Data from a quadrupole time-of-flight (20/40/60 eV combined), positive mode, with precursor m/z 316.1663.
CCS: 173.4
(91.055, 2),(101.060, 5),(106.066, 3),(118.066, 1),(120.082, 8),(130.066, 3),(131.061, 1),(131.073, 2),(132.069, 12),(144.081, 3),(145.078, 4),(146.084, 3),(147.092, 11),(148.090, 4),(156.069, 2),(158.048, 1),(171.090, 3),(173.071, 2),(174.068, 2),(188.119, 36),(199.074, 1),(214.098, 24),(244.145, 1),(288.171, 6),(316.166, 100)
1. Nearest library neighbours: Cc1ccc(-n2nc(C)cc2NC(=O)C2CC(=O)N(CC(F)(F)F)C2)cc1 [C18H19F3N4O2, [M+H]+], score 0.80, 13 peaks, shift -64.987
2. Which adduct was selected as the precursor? [M+H]+
3. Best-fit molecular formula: C17H21N3O3
4. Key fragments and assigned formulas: 288.171 C16H22N3O2+, 214.098 C12H12N3O+, 188.119 C11H14N3+, 101.060 C5H9O2+
5. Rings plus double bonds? 9
6. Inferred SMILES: Cc1cc(NC(=O)C2OCCOC2C)n(-c2ccccc2C)n1
